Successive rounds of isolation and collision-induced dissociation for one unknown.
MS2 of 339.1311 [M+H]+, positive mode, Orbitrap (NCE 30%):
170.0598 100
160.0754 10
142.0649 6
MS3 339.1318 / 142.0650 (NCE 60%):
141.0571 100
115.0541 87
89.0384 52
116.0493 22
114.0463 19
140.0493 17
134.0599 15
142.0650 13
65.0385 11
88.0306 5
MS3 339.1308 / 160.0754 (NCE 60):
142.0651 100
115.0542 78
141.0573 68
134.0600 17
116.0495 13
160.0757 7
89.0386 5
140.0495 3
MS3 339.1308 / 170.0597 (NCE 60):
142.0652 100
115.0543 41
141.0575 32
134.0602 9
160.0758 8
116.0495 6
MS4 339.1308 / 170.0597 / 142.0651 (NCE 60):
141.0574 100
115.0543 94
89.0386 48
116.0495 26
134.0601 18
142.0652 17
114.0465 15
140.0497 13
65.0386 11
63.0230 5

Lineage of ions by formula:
C17H18F3N2O2+, minus C7H10F3NO2 gives C10H8N+
C17H18F3N2O2+, minus C6H10F3NO gives C11H8NO+, minus CO gives C10H8N+
1. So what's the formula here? C17H17F3N2O2
2. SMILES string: O=C(Cc1cccc2cccnc12)N1CCC(O)(C(F)(F)F)CC1
